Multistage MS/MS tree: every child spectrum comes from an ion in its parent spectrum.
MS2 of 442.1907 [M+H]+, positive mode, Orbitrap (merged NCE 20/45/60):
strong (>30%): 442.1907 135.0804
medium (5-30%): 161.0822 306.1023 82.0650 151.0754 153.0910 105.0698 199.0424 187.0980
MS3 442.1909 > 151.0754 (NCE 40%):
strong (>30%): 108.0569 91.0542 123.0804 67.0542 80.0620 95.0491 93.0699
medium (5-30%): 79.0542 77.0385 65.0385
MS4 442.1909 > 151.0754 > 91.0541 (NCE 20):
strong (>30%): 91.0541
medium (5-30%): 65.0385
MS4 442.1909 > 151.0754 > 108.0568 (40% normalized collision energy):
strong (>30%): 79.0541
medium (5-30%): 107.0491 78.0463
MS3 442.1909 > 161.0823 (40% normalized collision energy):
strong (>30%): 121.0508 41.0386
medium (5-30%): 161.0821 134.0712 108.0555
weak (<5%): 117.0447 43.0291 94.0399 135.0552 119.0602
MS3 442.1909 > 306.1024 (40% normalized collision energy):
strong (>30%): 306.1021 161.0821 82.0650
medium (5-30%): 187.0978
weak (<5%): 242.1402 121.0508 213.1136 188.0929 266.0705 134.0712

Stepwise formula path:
C22H28N5O3S+ -(C14H19NO3S)-> C8H9N4+
- Deduce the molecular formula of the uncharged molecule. C22H27N5O3S
- Write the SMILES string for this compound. COc1cc(C)c(S(=O)(=O)N2CCC(c3nnc4ccc(C5CC5)nn34)CC2)cc1C
